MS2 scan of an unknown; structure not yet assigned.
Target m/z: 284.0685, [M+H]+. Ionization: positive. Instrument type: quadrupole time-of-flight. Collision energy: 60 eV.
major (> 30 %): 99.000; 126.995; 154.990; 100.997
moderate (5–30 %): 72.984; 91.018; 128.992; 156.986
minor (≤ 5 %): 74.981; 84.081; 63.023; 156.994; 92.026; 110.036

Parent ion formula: C13H15ClNO4+
What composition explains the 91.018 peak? C6H3O+
Precursor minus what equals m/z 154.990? C6H11NO2
Chemical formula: C13H14ClNO4
Anyone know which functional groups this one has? carboxylic acid, amide, phenol, benzene ring, aryl chloride
SMILES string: CN(C(=O)c1ccc(O)c(Cl)c1)C1CC(C(=O)O)C1
